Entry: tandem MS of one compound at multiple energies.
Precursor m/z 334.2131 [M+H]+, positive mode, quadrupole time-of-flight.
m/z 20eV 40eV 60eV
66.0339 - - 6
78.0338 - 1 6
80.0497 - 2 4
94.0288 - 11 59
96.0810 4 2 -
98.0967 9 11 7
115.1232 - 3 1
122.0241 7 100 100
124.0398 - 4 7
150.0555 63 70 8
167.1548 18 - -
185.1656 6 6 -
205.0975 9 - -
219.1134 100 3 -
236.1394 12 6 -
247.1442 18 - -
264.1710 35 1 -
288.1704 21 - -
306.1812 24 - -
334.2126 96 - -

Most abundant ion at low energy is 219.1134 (C12H15N2O2+); at high energy it is 122.0241 (C6H4NO2+).
Fragment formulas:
306.1812 C16H24N3O3+, 288.1704 C16H22N3O2+, 264.1710 C14H22N3O2+, 247.1442 C14H19N2O2+, 236.1394 C12H18N3O2+, 219.1134 C12H15N2O2+, 167.1548 C10H19N2+, 150.0555 C8H8NO2+
Formula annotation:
C18H27N3O3
Elucidated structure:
CCOc1ncccc1C(=O)N1CCCC(CNC(=O)C(C)C)C1
